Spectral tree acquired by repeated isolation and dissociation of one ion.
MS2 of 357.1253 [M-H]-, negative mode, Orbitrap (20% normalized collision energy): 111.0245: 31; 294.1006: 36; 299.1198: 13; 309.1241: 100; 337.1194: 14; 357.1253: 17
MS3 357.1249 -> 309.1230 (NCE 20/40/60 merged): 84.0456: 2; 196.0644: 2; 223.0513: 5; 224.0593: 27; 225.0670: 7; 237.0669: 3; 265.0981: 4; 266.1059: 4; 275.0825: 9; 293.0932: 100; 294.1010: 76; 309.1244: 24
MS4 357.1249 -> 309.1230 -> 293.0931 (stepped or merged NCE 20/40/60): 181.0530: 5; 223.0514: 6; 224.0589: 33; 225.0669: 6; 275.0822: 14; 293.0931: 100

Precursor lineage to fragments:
C19H18FN2O4- -(CHFO)-> C18H17N2O3- -(CH4)-> C17H13N2O3-
formula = C19H19FN2O4
smiles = C(=O)(COc1ccccc1F)Nc1ccc(OC)c(N2CCCC2=O)c1
name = 2-(2-fluorophenoxy)-N-[4-methoxy-3-(2-oxopyrrolidin-1-yl)phenyl]acetamide
